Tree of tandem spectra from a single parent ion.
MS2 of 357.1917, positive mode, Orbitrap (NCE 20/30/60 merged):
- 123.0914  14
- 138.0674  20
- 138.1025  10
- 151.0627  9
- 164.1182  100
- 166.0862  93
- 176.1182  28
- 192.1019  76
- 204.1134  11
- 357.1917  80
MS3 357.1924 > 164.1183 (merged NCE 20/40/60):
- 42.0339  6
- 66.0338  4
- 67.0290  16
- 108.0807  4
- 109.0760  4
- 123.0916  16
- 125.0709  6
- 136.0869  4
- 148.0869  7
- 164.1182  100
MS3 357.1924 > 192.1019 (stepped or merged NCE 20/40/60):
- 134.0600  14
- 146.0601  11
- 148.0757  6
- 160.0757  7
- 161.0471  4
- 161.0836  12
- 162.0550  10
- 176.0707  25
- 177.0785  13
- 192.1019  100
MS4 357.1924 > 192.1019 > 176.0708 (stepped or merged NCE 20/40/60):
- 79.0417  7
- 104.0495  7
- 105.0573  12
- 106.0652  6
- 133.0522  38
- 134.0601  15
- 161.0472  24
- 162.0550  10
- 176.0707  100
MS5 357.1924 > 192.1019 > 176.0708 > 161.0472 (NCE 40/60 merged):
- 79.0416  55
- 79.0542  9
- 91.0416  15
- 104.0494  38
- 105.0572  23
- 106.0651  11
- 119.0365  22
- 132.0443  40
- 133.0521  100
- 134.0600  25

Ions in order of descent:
C19H25N4O3+ -(C10H11NO3)-> C9H14N3+
C19H25N4O3+ -(C8H11N3O)-> C11H14NO2+ -(CH4)-> C10H10NO2+ -(CH3)-> C9H7NO2+
ADDUCT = [M+H]+
FORMULA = C19H24N4O3
SMILES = COc1cc(OC)cc(N2CCC(N(C)c3nc(C)cc(C)n3)C2=O)c1
